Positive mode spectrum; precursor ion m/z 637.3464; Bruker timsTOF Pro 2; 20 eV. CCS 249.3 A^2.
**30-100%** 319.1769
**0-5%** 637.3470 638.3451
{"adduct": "[2M+H]+", "formula": "C16H22N4O3", "precursor_ion": "C32H45N8O6+", "fragments": "319.1769 C16H23N4O3+"}
